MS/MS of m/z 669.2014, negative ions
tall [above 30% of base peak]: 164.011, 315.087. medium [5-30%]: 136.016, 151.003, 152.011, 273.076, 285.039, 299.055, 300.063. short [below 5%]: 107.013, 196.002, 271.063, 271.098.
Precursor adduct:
[M+HCOO]-
Neutral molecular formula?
C29H36O15
What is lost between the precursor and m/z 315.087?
C13H22O11
Does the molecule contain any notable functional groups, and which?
ketone, phenol, alcohol, methoxy, glycoside, benzene ring
Name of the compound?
Methyl hesperidin
Translate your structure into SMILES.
COc1ccc(C2CC(=O)c3c(O)cc(OC4OC(COC5OC(C)C(O)C(O)C5O)C(O)C(O)C4O)cc3O2)cc1OC
Instrument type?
Orbitrap ID-X
Which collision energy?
NCE 60%
